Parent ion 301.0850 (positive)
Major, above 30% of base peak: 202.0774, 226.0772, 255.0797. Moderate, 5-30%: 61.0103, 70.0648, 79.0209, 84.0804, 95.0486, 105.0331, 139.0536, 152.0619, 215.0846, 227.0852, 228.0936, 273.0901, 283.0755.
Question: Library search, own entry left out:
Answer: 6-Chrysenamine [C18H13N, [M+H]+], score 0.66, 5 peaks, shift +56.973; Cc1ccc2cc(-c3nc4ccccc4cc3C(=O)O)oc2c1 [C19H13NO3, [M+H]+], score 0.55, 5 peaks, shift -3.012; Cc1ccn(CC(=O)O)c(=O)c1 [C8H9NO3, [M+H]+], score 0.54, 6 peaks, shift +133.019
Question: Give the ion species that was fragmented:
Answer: [M+H-H2O]+
Question: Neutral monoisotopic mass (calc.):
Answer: 318.0892
Question: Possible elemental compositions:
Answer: C21H15FS (+1.4 ppm), C20H14O4 (-2.9 ppm), C12H21ClF2O3S (+4.7 ppm); 37 CHNOPSFCl formulas within 5 ppm
Question: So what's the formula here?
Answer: C20H14O4
Question: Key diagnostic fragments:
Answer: 105.0331 = benzoyl
Question: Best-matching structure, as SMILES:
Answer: O=C(O)c1ccccc1C(=O)c1ccc(O)c(-c2ccccc2)c1
Question: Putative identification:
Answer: Fendizoic acid
Question: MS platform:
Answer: Orbitrap ID-X
Question: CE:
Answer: 60% (normalized)
